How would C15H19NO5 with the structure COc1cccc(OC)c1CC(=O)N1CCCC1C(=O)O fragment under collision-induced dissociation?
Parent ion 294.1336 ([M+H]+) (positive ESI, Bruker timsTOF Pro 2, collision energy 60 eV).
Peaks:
strong (>30%): 91.0546
medium (5-30%): 77.0395 107.0497
weak (<5%): 70.0660 106.0423 116.0712
Ion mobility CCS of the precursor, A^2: 162.7
